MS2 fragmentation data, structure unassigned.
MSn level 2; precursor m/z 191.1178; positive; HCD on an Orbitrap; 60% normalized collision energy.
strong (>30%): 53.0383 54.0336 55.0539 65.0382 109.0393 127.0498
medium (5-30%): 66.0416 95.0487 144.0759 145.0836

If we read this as [M+H-H2O]+, the neutral should be 191.1178 + 17.0033 = 208.1211 Da.
2 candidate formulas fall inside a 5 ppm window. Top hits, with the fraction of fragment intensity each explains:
C11H16N2O2 -0.4 ppm, 71%
Best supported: C11H16N2O2, mass error -0.4 ppm, RDBE 5.
Key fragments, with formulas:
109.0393 C5H5N2O+, loss of C6H10
55.0539 C4H7+, loss of C7H8N2O
53.0383 C4H5+, loss of C7H10N2O
Which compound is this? 1-cyclohexyl-5-methyl-1H-pyrazole-3-carboxylic acid, C11H16N2O2, SMILES O=C(O)c1cc(C)n(C2CCCCC2)n1.
